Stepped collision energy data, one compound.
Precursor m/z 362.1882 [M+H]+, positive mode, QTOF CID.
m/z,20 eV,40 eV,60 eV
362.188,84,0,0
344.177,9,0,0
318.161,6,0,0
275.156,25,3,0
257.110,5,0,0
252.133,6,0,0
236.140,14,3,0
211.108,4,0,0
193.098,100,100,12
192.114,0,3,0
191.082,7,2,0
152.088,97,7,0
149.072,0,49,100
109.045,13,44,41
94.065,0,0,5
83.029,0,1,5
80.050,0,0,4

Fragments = 152.088 C9H11FN+; 109.045 C7H6F+
Formula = C19H24FN3O3
Smiles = CC1Cc2c(C(=O)N(CCO)Cc3cccc(F)c3)nn(C)c2C(C)O1
